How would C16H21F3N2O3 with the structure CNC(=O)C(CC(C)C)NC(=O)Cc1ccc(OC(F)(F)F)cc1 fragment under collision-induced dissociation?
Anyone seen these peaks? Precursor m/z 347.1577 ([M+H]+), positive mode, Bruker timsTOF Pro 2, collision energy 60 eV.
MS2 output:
175.037 -> 100 = C8H6F3O+
109.045 -> 22
86.097 -> 16 = C5H12N+
68.995 -> 4 = CF3+
Collision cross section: 176.3
